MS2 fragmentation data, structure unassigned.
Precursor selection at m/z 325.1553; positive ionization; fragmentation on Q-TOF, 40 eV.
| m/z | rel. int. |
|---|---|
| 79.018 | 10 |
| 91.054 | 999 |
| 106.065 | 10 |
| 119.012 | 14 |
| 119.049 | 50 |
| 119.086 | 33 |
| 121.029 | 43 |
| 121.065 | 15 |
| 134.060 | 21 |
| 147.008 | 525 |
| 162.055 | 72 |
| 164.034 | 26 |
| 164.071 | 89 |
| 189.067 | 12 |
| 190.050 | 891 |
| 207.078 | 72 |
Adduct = [M+H]+
Neutral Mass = 324.1474
Fragments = 190.050 C10H8NO3+; 164.071 C9H10NO2+; 162.055 C9H8NO2+; 147.008 C8H3O3+; 91.054 C7H7+
Diagnostic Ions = 91.054 = benzyl/tropylium
Formula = C19H20N2O3
Groups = amide, lactam, benzene ring
Smiles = CC(CNC(=O)c1ccc2c(c1)C(=O)NCCO2)c1ccccc1
